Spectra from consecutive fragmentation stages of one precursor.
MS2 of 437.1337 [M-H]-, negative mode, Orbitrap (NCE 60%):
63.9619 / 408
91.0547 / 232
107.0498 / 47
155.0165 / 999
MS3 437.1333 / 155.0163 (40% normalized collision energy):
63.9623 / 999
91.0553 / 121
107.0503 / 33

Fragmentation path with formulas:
C24H22FN2O3S-, minus C17H15FN2O gives C7H7O2S-
{"formula": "C24H23FN2O3S", "smiles": "Cc1ccc(S(=O)(=O)N2CCCc3cc(NC(=O)Cc4ccc(F)cc4)ccc32)cc1"}
